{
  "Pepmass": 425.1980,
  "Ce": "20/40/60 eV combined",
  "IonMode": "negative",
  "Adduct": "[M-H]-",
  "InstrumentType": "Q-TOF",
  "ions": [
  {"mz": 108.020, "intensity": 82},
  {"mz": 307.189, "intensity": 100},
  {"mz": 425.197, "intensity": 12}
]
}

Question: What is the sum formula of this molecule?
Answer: C18H30N6O4S
Question: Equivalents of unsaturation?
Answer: 7
Question: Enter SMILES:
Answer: CCN(CC)C(=O)CN1CCN(C(=O)Nc2ccnn2C2CCS(=O)(=O)C2)CC1
